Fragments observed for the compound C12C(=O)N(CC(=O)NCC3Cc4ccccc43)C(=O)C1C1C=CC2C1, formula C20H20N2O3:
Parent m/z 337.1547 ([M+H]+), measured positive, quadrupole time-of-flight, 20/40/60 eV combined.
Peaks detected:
79.0546[3]; 82.0291[6]; 91.0549[29]; 110.0245[47]; 115.0551[35];
117.0708[100]; 134.0971[6]; 138.0195[4]; 139.0511[3]; 167.0460[4];
176.0717[7]; 204.0660[3]; 271.1084[78]; 337.1552[20]
CCS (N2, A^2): 178.5
